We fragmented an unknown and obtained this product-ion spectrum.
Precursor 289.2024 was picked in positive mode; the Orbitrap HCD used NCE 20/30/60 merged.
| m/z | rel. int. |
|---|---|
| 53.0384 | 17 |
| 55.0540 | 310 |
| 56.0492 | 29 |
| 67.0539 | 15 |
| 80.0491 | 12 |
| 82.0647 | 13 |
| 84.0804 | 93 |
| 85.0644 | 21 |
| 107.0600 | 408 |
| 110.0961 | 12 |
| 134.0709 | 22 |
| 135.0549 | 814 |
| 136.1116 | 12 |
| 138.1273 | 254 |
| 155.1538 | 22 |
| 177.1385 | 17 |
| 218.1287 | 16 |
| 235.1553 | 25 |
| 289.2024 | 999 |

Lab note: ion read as [M+H]+, so M = 289.2024 - 1.0073 = 288.1951 Da.
Filtering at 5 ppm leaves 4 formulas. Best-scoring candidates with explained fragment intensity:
C16H24N4O +0.4 ppm, 99%
C16H32S2 +2.0 ppm, 16%
C13H25FN4O2 -3.6 ppm, 40%
Formula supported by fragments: C16H24N4O, +0.4 ppm, RDBE 7.
Top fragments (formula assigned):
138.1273 C9H16N+, loss of C7H9N3O
135.0549 C7H7N2O+, loss of C9H18N2
107.0600 C6H7N2+, loss of C10H18N2O
84.0804 C5H10N+, loss of C11H15N3O; tetrahydropyridinium (piperidine type)
55.0540 C4H7+, loss of C12H18N4O
Substructures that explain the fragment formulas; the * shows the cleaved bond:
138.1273 *C1CCN(CC2CC2)CC1
135.0549 *C(=O)CCc1cnccn1
107.0600 *CCc1cnccn1
55.0540 *CC1CC1
Pretty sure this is O=C(CCc1cnccn1)NC1CCN(CC2CC2)CC1 - formula checks out as C16H24N4O.
